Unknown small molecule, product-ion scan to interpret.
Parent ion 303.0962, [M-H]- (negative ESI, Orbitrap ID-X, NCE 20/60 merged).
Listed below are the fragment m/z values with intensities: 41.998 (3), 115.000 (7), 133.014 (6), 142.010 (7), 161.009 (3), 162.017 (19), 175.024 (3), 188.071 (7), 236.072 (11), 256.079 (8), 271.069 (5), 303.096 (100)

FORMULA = C13H15F3N2O3
SMILES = COC1CCN(C(=O)c2cc(C(F)(F)F)c[nH]c2=O)CC1
